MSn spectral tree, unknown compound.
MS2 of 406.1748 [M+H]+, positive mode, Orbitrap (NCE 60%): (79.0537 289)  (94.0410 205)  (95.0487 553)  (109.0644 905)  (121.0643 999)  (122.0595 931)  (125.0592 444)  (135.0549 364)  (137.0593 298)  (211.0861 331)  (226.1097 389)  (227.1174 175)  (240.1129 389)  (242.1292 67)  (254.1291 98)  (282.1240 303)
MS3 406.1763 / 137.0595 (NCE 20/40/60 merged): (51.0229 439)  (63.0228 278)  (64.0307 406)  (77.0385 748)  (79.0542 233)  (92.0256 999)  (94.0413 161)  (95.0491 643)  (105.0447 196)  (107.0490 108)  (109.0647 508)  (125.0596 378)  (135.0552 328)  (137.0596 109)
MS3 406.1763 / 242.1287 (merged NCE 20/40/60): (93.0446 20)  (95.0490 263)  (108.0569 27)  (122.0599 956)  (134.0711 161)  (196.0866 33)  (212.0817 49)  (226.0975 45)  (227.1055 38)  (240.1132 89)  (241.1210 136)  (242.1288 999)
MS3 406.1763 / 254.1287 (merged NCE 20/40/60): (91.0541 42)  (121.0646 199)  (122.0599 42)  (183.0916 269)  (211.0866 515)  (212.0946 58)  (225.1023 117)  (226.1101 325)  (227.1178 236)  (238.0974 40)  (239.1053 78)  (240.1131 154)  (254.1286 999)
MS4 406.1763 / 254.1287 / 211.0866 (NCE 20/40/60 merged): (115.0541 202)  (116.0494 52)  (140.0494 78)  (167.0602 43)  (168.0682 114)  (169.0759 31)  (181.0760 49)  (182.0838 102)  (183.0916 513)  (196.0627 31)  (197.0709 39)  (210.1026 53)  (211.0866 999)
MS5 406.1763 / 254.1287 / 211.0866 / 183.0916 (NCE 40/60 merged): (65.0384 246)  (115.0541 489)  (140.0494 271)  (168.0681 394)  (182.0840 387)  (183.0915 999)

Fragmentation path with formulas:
C23H24N3O4+, minus C15H15N3O2 gives C8H9O2+
C23H24N3O4+, minus C9H8O3 gives C14H16N3O+
C23H24N3O4+, minus C8H8O3 gives C15H16N3O+, minus C2H5N gives C13H11N2O+, minus CO gives C12H11N2+
Q: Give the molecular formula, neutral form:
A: C23H23N3O4
Q: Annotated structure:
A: COc1ccc(OCC(=O)Nc2c(C#N)c(C)c(C)n2-c2ccc(OC)cc2)cc1
